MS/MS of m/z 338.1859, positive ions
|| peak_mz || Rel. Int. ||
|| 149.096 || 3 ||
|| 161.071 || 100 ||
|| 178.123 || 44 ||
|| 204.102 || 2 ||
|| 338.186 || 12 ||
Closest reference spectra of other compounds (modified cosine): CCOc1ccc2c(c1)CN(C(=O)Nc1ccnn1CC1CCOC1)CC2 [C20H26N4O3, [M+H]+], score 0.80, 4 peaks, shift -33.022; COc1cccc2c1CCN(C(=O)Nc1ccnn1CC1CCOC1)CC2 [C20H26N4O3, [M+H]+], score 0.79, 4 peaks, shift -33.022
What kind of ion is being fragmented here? [M+H]+
How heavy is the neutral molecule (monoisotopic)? 337.1790
Give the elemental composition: C20H23N3O2
For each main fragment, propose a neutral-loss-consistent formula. 178.123 C11H16NO+, 161.071 C9H9N2O+, 149.096 C10H13O+
RDBE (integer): 11
Structural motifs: methoxy, urea, benzene ring, pyridine
Proposed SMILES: COc1ccc2c(c1)CCN(C(=O)Nc1ccc3c(n1)CCC3)CC2
MS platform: Orbitrap ID-X
Energy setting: 30% (normalized)
